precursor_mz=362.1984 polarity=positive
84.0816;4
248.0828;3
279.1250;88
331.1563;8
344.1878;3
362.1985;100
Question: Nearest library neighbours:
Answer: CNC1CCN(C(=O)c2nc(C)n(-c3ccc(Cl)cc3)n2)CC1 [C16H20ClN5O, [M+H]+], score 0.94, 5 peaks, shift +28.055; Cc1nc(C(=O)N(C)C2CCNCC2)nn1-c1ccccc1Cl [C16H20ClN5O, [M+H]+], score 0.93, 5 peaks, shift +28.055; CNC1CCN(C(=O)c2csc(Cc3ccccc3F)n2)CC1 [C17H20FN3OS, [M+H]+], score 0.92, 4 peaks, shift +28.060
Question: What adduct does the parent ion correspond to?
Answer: [M+H]+
Question: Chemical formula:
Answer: C21H23N5O
Question: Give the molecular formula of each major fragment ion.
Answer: 331.1563 C20H19N4O+; 279.1250 C16H15N4O+; 84.0816 C5H10N+
Question: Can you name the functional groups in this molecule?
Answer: amide; secondary amine; benzene ring; piperidine
Question: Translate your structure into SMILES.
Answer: c1ccccc1-c1nc(C(=O)N(C)C2CCNCC2)nn1-c1ccccc1
Question: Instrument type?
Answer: Bruker timsTOF Pro 2
Question: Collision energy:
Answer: 20 eV
Question: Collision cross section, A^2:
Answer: 198.3
